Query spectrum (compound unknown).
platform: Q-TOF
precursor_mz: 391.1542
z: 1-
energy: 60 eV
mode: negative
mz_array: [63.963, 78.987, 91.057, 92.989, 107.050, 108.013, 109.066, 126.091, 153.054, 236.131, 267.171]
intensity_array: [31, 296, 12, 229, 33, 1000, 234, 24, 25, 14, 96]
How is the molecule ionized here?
[M+HCOO]-
Formula:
C15H26N2O5S
Canonical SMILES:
CN(C1CCN(C(=O)C2CCCC(C(=O)O)C2)CC1)S(C)(=O)=O
What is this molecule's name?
3-[4-(N-methylmethanesulfonamido)piperidine-1-carbonyl]cyclohexane-1-carboxylic acid
